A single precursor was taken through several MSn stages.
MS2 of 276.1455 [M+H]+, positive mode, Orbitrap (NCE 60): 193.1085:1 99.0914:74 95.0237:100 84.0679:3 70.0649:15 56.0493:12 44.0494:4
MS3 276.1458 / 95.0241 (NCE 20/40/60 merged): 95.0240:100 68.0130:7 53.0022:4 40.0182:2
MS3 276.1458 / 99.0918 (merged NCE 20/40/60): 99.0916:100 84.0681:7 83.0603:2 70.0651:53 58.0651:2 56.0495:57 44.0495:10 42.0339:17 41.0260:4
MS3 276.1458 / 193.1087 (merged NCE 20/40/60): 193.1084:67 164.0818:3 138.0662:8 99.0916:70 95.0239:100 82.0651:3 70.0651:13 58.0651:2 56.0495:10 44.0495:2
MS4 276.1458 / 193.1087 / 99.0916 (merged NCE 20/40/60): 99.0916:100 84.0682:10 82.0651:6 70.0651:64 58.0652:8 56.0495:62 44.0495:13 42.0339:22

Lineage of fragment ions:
C13H18N5O2+, minus C9H15N3O gives C4H3N2O+
C13H18N5O2+, minus C8H7N3O2 gives C5H11N2+
C13H18N5O2+, minus C4H5NO gives C9H13N4O+, minus C4H2N2O gives C5H11N2+
Which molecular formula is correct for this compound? C13H17N5O2
Enter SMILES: Cc1cc(CN2CCN(C(=O)c3cn[nH]c3)CC2)no1
